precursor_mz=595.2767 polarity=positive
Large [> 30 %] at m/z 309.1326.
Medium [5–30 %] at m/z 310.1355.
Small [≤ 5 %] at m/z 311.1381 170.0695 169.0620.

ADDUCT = [2M+Na]+
FORMULA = C15H18N4O2
RDBE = 9
SMILES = c1cnc(-c2noc(C3(C)CCCNC3=O)n2)c(CC)c1
NAME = 3-[3-(3-ethylpyridin-2-yl)-1,2,4-oxadiazol-5-yl]-3-methylpiperidin-2-one
INSTRUMENT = Bruker timsTOF Pro 2
COLLISION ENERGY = 20/40/60 eV combined
CCS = 237.0
